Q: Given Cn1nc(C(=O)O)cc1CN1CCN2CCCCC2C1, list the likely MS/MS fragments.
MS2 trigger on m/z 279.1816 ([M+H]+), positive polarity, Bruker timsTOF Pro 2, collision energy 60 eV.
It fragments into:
abundant (above 30% of base peak): m/z 98.097 [C6H12N+]; 111.032; 139.051 [C6H7N2O2+]
less abundant (5-30%): m/z 95.062 [C5H7N2+]; 96.081 [C6H10N+]; 97.029; 110.097 [C7H12N+]; 121.041 [C6H5N2O+]
